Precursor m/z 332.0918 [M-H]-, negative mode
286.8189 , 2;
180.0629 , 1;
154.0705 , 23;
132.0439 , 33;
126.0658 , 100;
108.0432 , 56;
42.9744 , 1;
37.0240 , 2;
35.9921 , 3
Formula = C15H16ClN5O2
Precursor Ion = C15H15ClN5O2-
Fragments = 132.0439 C8H6NO-, 126.0658 C5H8N3O-
Groups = amide, benzene ring, morpholine, aryl chloride
Smiles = O=C(C1CC1c1ccccc1Cl)N1CCOCC1c1nnn[nH]1
Instrument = Bruker timsTOF Pro 2
Collision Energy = 60 eV
Ccs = 188.4
